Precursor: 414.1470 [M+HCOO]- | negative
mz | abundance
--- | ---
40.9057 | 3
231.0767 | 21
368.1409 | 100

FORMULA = C20H20FN3O3
FRAGMENTS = 368.1409 C20H19FN3O3-, 231.0767 C12H11N2O3-
NEUTRAL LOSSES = CH2O2 (formic acid from the adduct) to 368.1409
SMILES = CNC(=O)c1cccc(NC(=O)C2CC(=O)N(c3ccc(F)c(C)c3)C2)c1
INSTRUMENT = Orbitrap ID-X
COLLISION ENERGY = NCE 15%
